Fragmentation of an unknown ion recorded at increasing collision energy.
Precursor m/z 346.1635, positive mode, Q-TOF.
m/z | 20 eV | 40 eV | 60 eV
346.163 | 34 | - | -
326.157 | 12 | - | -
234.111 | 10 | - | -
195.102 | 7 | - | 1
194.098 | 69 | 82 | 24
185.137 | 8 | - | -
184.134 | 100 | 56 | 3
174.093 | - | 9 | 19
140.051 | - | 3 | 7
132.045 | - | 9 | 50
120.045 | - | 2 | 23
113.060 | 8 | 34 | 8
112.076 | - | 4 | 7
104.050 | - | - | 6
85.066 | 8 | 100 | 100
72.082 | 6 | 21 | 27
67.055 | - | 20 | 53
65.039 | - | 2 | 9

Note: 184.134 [C10H18NO2+] is the top peak at low CE, replaced by 85.066 [C5H9O+] once the energy is high.
- State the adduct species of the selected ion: [M+H]+
- Formula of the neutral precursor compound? C17H22F3NO3
- Deduced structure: CCC(CNC(=O)C1CCOCC1)Oc1ccccc1C(F)(F)F
